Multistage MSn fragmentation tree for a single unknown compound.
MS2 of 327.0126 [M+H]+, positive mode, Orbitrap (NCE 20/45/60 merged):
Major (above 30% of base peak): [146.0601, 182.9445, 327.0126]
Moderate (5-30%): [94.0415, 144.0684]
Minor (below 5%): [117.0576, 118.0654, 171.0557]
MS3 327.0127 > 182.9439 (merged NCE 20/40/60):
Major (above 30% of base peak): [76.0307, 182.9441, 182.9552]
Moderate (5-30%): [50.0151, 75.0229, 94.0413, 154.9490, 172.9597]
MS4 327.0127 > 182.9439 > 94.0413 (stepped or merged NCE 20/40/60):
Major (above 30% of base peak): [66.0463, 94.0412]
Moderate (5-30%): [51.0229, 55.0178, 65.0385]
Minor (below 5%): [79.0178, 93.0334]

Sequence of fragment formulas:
C16H12BrN2O+ -(C9H8N2)-> C7H4BrO+
Formula: C16H11BrN2O
Name: 2-bromo-N-quinolin-5-ylbenzamide
Smiles: c1ccc(Br)c(C(=O)Nc2cccc3ncccc23)c1
